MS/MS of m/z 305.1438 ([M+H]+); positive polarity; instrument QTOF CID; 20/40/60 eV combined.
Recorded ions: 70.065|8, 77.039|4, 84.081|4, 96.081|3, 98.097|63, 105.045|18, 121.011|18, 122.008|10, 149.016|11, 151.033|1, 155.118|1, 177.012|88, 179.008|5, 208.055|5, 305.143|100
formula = C15H20N4OS
smiles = CN(CC1CCCN1C)C(=O)c1ccc(-c2cc[nH]n2)s1
